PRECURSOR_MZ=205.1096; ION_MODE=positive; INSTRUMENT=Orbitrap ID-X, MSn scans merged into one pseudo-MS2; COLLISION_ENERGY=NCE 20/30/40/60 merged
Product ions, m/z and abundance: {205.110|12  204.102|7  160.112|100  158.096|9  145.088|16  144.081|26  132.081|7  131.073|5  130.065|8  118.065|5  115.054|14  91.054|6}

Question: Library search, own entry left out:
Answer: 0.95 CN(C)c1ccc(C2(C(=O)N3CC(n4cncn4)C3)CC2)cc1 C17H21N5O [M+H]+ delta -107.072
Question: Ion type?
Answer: [M]+
Question: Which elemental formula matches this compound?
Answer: C12H15NO2
Question: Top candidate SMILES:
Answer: CN(C)c1ccc(C2(C(=O)O)CC2)cc1
